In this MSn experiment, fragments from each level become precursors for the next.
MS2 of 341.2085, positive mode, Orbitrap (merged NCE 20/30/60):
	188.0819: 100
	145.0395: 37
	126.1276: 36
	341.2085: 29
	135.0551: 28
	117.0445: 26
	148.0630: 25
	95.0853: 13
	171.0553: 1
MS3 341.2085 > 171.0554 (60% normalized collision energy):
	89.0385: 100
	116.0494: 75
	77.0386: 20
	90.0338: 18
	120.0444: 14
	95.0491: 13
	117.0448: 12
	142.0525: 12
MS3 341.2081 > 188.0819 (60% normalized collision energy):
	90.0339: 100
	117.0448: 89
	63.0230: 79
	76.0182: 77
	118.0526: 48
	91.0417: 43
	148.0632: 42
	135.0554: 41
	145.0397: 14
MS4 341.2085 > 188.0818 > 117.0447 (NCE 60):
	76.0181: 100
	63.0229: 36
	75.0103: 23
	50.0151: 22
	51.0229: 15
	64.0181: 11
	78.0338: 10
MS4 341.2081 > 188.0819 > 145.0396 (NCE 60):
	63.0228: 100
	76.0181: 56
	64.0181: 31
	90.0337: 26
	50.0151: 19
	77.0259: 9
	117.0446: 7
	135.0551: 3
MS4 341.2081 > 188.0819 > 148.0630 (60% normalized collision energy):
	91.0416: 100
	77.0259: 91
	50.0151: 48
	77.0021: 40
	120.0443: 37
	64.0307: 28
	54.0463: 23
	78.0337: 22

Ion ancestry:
C18H25N6O+ -(C8H18N4)-> C10H7N2O+
C18H25N6O+ -(C8H15N3)-> C10H10N3O+ -(C3H5NO)-> C7H5N2+
C18H25N6O+ -(C8H15N3)-> C10H10N3O+ -(C2H5N)-> C8H5N2O+
C18H25N6O+ -(C8H15N3)-> C10H10N3O+ -(C2H2N)-> C8H8N2O+
Adduct: [M+H]+
Formula: C18H24N6O
Smiles: CN1CCN(C(=O)c2cncc(-n3ccnn3)c2)C2(CCCCC2)C1
